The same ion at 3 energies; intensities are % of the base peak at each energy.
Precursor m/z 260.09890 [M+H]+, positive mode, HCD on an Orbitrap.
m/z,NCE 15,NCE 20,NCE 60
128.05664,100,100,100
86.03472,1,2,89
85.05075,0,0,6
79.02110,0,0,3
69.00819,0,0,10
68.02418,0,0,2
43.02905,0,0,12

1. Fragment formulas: 128.05664 C3H6N5O+
2. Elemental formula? C8H13N5O5
3. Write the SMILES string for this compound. C1(n2c(N)nc(N)nc2=O)OC(CO)C(O)C1O
4. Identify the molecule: 6-Amino-5-azacytidine
